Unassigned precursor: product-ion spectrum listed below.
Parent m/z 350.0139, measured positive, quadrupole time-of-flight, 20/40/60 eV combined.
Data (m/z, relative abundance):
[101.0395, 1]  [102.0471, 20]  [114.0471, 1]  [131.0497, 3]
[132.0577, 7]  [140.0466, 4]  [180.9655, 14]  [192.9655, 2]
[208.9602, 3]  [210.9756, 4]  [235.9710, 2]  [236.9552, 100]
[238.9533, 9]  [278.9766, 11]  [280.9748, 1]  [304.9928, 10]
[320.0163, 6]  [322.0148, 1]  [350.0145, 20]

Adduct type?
[M+H]+
Candidate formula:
C14H12BrN3O3
In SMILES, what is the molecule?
CCc1nonc1NC(=O)c1oc2ccc(Br)cc2c1C
